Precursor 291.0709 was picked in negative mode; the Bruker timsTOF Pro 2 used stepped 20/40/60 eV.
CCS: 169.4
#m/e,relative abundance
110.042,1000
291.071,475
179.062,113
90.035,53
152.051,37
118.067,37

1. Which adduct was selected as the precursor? [M-H]-
2. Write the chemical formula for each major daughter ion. 118.067 C8H8N-, 110.042 C6H5FN-, 90.035 C6H4N-
3. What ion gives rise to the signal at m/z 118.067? C8H8N-
4. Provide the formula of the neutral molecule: C15H14ClFN2O
5. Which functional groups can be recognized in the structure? amide; secondary amine; benzene ring; aryl fluoride; aryl chloride
6. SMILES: O=C(CNCc1ccccc1Cl)Nc1ccc(F)cc1
